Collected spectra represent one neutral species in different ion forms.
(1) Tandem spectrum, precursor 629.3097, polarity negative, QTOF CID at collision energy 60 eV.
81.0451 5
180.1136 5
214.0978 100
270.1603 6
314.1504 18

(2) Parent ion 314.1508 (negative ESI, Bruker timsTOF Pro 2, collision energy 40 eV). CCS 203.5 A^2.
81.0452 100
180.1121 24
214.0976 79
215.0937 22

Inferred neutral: 315.1585 from 629.3097 as [2M-H]-, 315.1581 from 314.1508 as [M-H]-
FORMULA: C17H21N3O3
FRAGMENTS: from the [M-H]- precursor, 214.0976 C12H12N3O-, 81.0452 C4H5N2-
SMILES: Cc1nn(C(C)(C)C)cc1C(=O)NCc1ccc(C(=O)O)cc1
